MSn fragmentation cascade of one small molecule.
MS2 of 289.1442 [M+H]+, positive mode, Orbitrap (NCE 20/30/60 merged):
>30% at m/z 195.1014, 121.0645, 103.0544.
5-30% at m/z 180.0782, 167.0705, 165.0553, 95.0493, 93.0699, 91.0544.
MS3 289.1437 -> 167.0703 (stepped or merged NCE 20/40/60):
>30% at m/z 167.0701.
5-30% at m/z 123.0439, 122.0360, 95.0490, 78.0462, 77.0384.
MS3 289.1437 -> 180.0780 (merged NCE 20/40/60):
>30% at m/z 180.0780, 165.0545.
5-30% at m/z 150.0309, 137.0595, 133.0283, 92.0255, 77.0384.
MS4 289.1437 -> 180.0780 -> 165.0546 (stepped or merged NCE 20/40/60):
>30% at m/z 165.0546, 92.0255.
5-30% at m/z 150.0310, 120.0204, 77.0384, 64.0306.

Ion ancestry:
C17H21O4+ -(C8H10O)-> C9H11O3+
C17H21O4+ -(C7H9O)-> C10H12O3+ -(CH3)-> C9H9O3+
{"formula": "C17H20O4", "np_class": "Shikimates and Phenylpropanoids > Stilbenoids", "name": "Batatasin V", "smiles": "COc1cc(CCc2ccccc2O)cc(OC)c1OC", "reported_from": "Empetrum nigrum, Dioscorea preussii, Dioscorea floribunda"}
